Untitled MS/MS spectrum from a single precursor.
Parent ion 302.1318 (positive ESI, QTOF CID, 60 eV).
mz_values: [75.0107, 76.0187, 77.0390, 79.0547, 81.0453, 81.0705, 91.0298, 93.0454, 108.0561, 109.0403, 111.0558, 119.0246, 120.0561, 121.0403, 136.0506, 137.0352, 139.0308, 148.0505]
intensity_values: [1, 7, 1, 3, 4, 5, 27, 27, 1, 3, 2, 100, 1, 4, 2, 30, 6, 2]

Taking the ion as [M+H]+, the neutral mass is 302.1318 - 1.0073 = 301.1245 Da.
Of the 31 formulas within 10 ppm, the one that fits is C13H17F2N3O3 (+2.4 ppm, RDBE 6).
Main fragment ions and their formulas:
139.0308 C6H4FN2O+, loss of C7H14FNO2
81.0705 C6H9+, loss of C7H9F2N3O3
81.0453 C4H5N2+, loss of C9H13F2NO3
76.0187 C5H2N+, loss of C8H16F2N2O3
Structural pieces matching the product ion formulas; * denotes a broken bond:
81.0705 *CC1CCCC1*
76.0187 *c1ccc(*)nc1
Solution: 1-[6-(difluoromethoxy)pyridin-3-yl]-3-{[(1R,2S)-2-hydroxycyclopentyl]methyl}urea (C13H17F2N3O3), SMILES O=C(NCC1CCCC1O)Nc1ccc(OC(F)F)nc1.
